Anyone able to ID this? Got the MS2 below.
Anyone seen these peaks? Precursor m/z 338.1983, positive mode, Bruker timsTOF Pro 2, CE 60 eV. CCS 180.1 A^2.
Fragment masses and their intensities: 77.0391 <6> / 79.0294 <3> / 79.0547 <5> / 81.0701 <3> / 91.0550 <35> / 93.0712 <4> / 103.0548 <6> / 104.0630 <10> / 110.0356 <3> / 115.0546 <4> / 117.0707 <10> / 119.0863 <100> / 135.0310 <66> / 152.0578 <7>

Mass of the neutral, [M+H]+ basis: 338.1983 - 1.0073 = 337.1910 Da
Searched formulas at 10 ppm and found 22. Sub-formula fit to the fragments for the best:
C16H24FN5O2 -1.1 ppm, 99%
C19H23N5O +2.3 ppm, 99%
C17H28N3O2P -2.6 ppm, 72%
C16H27N5OS -7.7 ppm, 99%
Tied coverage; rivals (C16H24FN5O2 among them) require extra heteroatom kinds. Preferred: C19H23N5O, +2.3 ppm, RDBE 11.
MS2 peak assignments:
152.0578 C5H6N5O+, loss of C14H18
135.0310 C5H3N4O+, loss of C14H21N
119.0863 C9H11+, loss of C10H13N5O
117.0707 C9H9+, loss of C10H15N5O
104.0630 C8H8+, loss of C11H16N5O
103.0548 C8H7+, loss of C11H17N5O
91.0550 C7H7+, loss of C12H17N5O
Give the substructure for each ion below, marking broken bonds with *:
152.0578 *Nc1nc2[nH]ncc2c(=O)[nH]1
135.0310 *c1nc2[nH]ncc2c(=O)[nH]1
104.0630 *c1ccc(C)cc1C
103.0548 *c1ccc(C)cc1C
The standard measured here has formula C19H23N5O and structure Cc1ccc(C2(CNc3nc4[nH]ncc4c(=O)[nH]3)CCCC2)c(C)c1.
